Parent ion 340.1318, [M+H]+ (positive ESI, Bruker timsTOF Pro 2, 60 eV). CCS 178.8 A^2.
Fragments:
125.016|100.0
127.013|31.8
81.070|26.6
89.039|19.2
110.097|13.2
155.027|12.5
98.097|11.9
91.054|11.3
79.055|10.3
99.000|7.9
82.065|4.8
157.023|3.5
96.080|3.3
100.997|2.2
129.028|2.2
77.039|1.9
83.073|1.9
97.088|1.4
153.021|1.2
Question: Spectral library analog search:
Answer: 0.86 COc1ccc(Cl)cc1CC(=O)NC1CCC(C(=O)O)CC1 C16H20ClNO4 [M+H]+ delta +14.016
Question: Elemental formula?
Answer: C17H22ClNO4
Question: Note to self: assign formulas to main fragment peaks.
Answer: 155.027 C8H8ClO+; 125.016 C7H6Cl+; 110.097 C7H12N+; 98.097 C6H12N+; 91.054 C7H7+; 89.039 C7H5+; 81.070 C6H9+; 79.055 C6H7+
Question: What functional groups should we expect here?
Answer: ester, amide, methoxy, benzene ring, aryl chloride
Question: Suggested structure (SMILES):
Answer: COC(=O)C1(NC(=O)COc2ccc(Cl)cc2C)CCCCC1
